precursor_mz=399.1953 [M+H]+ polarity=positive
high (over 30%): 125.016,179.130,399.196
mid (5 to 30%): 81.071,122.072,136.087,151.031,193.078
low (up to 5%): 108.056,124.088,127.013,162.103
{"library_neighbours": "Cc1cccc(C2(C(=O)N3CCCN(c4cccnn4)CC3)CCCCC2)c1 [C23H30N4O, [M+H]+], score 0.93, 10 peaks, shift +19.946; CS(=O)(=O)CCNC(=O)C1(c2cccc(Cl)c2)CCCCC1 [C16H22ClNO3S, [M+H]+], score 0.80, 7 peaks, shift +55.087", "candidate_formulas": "C27H26O3 (-0.4 ppm), C22H27ClN4O (+1.7 ppm), C17H32F2N2O2S2 (+1.8 ppm), C22H24F2N4O (-9.5 ppm); 92 CHNOPSFCl formulas within 10 ppm", "formula": "C22H27ClN4O", "fragments": "193.078 C12H14Cl+, 179.130 C9H15N4+, 136.087 C7H10N3+, 125.016 C7H6Cl+, 122.072 C6H8N3+", "name": "1-[1-(3-chlorophenyl)cyclohexanecarbonyl]-4-(pyridazin-3-yl)-1,4-diazepane", "smiles": "O=C(N1CCCN(c2cccnn2)CC1)C1(c2cccc(Cl)c2)CCCCC1", "instrument": "Bruker timsTOF Pro 2", "collision_energy": "stepped 20/40/60 eV", "ccs": "186.0"}
